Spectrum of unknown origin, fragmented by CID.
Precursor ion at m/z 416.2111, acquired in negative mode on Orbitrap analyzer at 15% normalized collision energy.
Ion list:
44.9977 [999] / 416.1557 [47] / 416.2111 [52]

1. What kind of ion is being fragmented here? [M+HCOO]-
2. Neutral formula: C20H26FN5O
3. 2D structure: Cc1nn(-c2ccc(F)cc2)cc1CNC(=O)NC1CCN2CCCCC12
4. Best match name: 3-{[1-(4-fluorophenyl)-3-methyl-1H-pyrazol-4-yl]methyl}-1-(octahydroindolizin-1-yl)urea
